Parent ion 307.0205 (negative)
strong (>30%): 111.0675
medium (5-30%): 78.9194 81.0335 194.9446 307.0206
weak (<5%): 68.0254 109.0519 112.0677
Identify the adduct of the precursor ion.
[M-H]-
Formula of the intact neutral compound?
C12H13BrN4O
Interpreted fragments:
194.9446 C8H4BrO-; 111.0675 C4H7N4-; 78.9194 Br-
Which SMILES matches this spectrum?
CN(Cc1nnc[nH]1)C(=O)Cc1cccc(Br)c1
Instrument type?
Bruker timsTOF Pro 2
Collision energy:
20/40/60 eV combined
Collision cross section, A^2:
165.0
